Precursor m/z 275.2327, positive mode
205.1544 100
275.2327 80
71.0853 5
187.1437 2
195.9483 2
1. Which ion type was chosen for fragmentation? [M+H]+
2. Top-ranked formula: C14H30N2O3
3. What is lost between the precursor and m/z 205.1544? C5H10
4. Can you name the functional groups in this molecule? alcohol; tertiary amine; piperazine
5. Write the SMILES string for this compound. CCC(C)(C)OCC(O)CN1CCN(CCO)CC1
6. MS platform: Orbitrap ID-X
7. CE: 20% (normalized)
